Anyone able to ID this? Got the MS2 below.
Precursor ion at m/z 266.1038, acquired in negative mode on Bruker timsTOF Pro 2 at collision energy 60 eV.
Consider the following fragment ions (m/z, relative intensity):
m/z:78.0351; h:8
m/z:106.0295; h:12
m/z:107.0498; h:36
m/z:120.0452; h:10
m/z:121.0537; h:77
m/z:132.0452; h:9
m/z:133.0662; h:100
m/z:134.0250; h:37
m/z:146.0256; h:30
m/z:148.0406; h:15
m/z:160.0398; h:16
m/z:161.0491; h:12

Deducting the [M-H]- adduct from the precursor gives 266.1038 + 1.0073 = 267.1111 Da.
Of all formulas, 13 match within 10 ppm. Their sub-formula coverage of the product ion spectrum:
C13H17NO5 +1.5 ppm, 100%
C11H14FN5O2 -7.8 ppm, 100%
C12H18N3O2P -9.7 ppm, 100%
Result: C13H17NO5 (+1.5 ppm, RDBE 6). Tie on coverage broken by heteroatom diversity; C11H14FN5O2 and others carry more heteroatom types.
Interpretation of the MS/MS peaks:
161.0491 C9H7NO2-, loss of C4H9O3
160.0398 C9H6NO2-, loss of C4H10O3
148.0406 C8H6NO2-, loss of C5H10O3
146.0256 C8H4NO2-, loss of C5H12O3
134.0250 C7H4NO2-, loss of C6H12O3
133.0662 C9H9O-, loss of C4H7NO4
121.0537 C7H7NO-, loss of C6H9O4
120.0452 C7H6NO-, loss of C6H10O4
107.0498 C7H7O-, loss of C6H9NO4
Pieces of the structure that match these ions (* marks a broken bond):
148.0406 *Oc1ccc(NC(*)=O)c(C)c1
146.0256 *Oc1ccc(NC(*)=O)c(C)c1
121.0537 *Nc1ccc(O*)cc1C
120.0452 *Nc1ccc(O*)cc1C
Formula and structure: C13H17NO5; COC(C)C(=O)Nc1ccc(OCC(=O)O)cc1C
